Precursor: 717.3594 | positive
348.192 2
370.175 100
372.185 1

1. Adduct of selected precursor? [2M+Na]+
2. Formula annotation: C18H25N3O4
3. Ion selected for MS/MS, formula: C36H50N6NaO8+
4. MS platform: Bruker timsTOF Pro 2
5. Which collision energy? 40 eV
6. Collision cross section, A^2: 254.1
